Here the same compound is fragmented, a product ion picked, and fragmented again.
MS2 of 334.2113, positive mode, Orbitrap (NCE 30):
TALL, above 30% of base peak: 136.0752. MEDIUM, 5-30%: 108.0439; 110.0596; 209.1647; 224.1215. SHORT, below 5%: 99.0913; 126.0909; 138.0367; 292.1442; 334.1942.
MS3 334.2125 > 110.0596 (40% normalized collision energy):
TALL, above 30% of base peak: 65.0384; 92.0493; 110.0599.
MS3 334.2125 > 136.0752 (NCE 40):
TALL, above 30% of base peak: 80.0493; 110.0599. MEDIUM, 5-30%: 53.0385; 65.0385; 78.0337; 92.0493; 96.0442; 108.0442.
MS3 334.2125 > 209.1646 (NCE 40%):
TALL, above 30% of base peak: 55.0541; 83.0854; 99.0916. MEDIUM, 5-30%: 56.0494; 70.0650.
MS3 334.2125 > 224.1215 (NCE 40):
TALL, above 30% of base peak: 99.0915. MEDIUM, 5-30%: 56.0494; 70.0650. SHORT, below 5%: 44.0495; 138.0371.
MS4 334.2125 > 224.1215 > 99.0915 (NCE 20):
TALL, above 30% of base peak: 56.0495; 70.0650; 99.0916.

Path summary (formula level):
C18H28N3O3+ -(C12H20N2O2)-> C6H8NO+
C18H28N3O3+ -(C10H18N2O2)-> C8H10NO+
C18H28N3O3+ -(C6H7NO2)-> C12H21N2O+
1. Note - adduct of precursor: [M+H]+
2. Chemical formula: C18H27N3O3
3. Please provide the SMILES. CCOc1ncccc1CN(C)C(=O)CC1CCN(C(C)=O)CC1
4. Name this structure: 2-(1-ACETYLPIPERIDIN-4-YL)-N-[(2-ETHOXYPYRIDIN-3-YL)METHYL]-N-METHYLACETAMIDE
